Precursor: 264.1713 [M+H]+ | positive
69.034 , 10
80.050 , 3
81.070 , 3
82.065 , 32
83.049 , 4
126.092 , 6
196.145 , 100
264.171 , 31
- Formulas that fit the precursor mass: C7H21N9S (-0.1 ppm), C14H21N3O2 (+2.5 ppm), C13H26ClNO2 (-4.5 ppm); 7 CHNOPSFCl formulas within 10 ppm
- Suggest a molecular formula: C14H21N3O2
- Precursor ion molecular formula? C14H22N3O2+
- Note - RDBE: 6
- Give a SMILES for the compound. c1(CC2CCN(C(=O)C3CC3)CC2)nc(CC)no1
- Instrument: Bruker timsTOF Pro 2
- Collision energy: stepped 20/40/60 eV
- CCS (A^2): 162.9
